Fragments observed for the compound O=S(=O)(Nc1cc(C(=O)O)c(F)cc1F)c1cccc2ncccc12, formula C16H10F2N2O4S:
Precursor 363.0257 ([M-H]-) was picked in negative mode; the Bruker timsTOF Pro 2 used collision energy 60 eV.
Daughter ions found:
# INTENSE [over 30%]
87.0121; 107.0181; 128.0316 [C6H4F2N-]; 128.0507 [C9H6N-]; 144.0463; 215.0623; 235.0680
# MODERATE [5 to 30%]
88.0197; 123.0124; 253.0568
# FAINT [up to 5%]
127.0242; 170.9794 [C6H2FNO2S-]; 214.0522; 234.0604; 253.0627
Ion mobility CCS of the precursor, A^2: 172.8
